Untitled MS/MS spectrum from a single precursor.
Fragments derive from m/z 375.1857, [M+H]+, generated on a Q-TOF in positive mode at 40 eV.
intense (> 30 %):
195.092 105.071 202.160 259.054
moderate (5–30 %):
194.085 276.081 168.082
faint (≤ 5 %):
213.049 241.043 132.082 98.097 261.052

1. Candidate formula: C19H26N4O2S
2. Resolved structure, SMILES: C1CCC(C)N(Cc2ccccc2CNc2ncccc2S(N)(=O)=O)C1
